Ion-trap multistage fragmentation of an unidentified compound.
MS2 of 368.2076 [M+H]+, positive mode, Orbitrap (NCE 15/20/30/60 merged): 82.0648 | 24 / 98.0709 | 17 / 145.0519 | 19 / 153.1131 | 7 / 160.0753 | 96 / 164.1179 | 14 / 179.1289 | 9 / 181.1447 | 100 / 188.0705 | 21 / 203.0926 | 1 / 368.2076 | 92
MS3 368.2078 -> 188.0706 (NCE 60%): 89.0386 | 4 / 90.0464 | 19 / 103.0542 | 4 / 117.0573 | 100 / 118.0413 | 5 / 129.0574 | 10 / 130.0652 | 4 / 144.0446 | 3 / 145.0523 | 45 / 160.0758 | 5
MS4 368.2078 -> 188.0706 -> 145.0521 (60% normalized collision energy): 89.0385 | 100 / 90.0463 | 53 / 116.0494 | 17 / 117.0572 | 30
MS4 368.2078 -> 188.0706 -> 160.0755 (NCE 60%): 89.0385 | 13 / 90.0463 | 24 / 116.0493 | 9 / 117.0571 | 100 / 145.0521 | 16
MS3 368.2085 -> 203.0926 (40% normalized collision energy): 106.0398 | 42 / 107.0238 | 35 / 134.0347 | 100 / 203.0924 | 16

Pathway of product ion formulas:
C20H26N5O2+ -(C9H16N4)-> C11H10NO2+ -(C2H3O)-> C9H7NO+
C20H26N5O2+ -(C9H16N4)-> C11H10NO2+ -(CO)-> C10H10NO+
C20H26N5O2+ -(C10H15NO)-> C10H11N4O+
{"formula": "C20H25N5O2", "smiles": "CCn1cnnc1C1CCN(C(=O)Cc2c[nH]c3ccc(OC)cc23)CC1"}
